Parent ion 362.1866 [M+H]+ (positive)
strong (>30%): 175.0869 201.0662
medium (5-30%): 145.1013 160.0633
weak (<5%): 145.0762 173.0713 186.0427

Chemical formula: C22H23N3O2. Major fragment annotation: 201.0662 C11H9N2O2+; 175.0869 C10H11N2O+; 160.0633 C9H8N2O+. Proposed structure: Cn1c(=O)ccc2ccc(NC(=O)NC3(C)CCCc4ccccc43)cc21. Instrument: Orbitrap ID-X. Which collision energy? NCE 60%.
